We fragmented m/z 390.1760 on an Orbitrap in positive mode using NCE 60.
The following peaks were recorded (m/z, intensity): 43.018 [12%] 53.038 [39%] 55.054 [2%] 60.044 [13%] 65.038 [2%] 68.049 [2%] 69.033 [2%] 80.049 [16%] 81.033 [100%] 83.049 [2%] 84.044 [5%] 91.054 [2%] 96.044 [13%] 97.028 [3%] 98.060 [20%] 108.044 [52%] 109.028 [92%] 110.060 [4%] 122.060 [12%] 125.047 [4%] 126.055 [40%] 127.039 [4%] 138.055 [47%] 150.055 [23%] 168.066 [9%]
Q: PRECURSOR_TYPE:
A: [M+H]+
Q: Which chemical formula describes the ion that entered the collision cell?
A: C17H28NO9+
Q: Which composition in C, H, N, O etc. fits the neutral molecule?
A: C17H27NO9
Q: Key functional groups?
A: ester, amide
Q: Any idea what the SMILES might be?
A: CC(=O)NC1C(OC(C)C)OC(COC(C)=O)C(OC(C)=O)C1OC(C)=O
